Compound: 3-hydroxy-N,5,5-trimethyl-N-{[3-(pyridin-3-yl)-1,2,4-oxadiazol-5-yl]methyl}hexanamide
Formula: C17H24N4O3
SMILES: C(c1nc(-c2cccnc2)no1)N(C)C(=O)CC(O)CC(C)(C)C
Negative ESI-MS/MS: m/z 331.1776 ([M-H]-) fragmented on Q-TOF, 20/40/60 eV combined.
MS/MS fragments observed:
331.1789	6
231.0886	100
127.0499	2
118.0406	11
112.0397	48
111.0562	24
97.0172	2
72.0457	9
